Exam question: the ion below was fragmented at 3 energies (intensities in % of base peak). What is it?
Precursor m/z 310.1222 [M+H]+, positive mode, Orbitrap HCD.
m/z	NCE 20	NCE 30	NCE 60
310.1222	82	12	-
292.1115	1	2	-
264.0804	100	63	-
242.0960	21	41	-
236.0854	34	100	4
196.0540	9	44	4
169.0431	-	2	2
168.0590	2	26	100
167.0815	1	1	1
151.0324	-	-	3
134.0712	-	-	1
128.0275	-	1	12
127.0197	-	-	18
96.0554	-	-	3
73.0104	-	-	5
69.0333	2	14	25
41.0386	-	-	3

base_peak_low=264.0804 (C12H14N3O2S+); base_peak_high=168.0590 (C7H10N3S+)
Peak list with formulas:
264.0804 C12H14N3O2S+; 242.0960 C10H16N3O2S+; 236.0854 C11H14N3OS+; 196.0540 C8H10N3OS+; 168.0590 C7H10N3S+; 128.0275 C4H6N3S+; 127.0197 C4H5N3S+; 69.0333 C4H5O+
Assigned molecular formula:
C14H19N3O3S
Output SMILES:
CCOC(=O)C(CC)Sc1ccc(NC(=O)C2CC2)nn1
